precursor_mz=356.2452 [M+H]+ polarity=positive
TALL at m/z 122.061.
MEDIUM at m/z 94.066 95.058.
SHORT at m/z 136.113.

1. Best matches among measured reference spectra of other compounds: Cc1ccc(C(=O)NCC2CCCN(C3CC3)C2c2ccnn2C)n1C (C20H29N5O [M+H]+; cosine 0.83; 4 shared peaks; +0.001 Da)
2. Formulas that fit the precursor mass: C20H29N5O (+2.0 ppm), C15H35FN3O3P (-5.9 ppm), C13H34N5O4P (+8.7 ppm); 18 CHNOPSFCl formulas within 10 ppm
3. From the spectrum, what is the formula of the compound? C20H29N5O
4. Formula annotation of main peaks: 122.061 C7H8NO+; 94.066 C6H8N+
5. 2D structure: Cc1ccc(O)c(CNCC2CCCN(C3CC3)C2c2ccnn2C)n1
6. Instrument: Bruker timsTOF Pro 2
7. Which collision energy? 60 eV
8. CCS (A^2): 186.5
